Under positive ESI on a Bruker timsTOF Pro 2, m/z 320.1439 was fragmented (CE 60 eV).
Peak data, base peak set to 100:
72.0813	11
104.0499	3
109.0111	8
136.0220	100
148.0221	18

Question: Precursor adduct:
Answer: [M+H]+
Question: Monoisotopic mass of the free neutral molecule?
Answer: 319.1354
Question: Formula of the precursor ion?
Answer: C16H22N3O2S+
Question: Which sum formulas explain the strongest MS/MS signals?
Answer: 148.0221 C8H6NS+; 136.0220 C7H6NS+; 72.0813 C4H10N+
Question: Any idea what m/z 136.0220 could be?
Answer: C7H6NS+
Question: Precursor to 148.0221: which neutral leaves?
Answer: C8H16N2O2
Question: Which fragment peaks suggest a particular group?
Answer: 72.0813 = valine immonium
Question: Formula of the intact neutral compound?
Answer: C16H21N3O2S
Question: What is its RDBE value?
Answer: 8
Question: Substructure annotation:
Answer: amide; benzene ring; thiazole
Question: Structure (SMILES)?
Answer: CC(=O)NC(C(=O)N(C)Cc1nc2ccccc2s1)C(C)C
